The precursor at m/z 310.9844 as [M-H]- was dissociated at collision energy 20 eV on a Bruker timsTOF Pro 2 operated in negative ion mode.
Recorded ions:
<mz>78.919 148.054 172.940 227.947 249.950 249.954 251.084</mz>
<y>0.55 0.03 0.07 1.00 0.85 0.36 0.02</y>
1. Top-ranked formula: C12H10BrFN2O2
2. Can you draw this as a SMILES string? o1nc(C)cc1C(=O)NCc1cc(Br)ccc1F
